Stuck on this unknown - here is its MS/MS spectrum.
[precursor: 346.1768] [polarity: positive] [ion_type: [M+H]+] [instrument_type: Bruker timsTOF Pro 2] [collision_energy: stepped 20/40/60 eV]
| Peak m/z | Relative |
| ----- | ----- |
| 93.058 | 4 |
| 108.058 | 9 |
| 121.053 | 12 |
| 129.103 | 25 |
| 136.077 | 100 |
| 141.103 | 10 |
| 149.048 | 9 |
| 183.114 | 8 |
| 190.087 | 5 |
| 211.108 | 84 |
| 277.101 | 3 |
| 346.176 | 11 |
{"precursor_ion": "C18H24N3O4+", "formula": "C18H23N3O4", "smiles": "COc1ccc(N2CC(C(=O)N(C)C3CCN(C)C3=O)CC2=O)cc1"}
